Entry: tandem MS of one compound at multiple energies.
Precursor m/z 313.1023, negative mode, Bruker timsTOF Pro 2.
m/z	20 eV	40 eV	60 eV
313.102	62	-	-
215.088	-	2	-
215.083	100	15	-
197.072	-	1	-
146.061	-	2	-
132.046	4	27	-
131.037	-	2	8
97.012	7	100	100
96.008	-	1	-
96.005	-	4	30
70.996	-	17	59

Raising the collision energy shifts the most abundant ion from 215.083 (C12H11N2O2-) to 97.012 (C5H5S-).
Which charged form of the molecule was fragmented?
[M-H]-
Predicted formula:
C17H18N2O2S
Structure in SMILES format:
Cc1ccc(C(=O)NC2CC2)cc1NC(=O)c1sccc1C
